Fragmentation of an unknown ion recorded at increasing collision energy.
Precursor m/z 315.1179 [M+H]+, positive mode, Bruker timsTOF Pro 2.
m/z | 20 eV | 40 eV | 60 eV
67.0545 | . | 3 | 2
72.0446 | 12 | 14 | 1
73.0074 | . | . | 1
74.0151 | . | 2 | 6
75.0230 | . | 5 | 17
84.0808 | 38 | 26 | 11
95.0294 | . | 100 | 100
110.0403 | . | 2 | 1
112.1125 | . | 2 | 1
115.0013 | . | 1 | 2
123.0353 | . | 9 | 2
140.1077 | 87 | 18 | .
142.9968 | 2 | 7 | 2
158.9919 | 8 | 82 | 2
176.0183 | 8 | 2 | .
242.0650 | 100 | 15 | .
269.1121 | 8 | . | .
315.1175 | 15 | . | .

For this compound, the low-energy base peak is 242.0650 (C11H13FNO2S+) and the high-energy base peak is 95.0294 (C6H4F+).
FRAGMENTS	242.0650 C11H13FNO2S+; 158.9919 C6H4FO2S+; 140.1077 C8H14NO+; 95.0294 C6H4F+; 84.0808 C5H10N+; 75.0230 C6H3+; 72.0446 C3H6NO+
FORMULA	C14H19FN2O3S
SMILES	CCNC(=O)C1(NS(=O)(=O)c2ccc(F)cc2)CCCC1
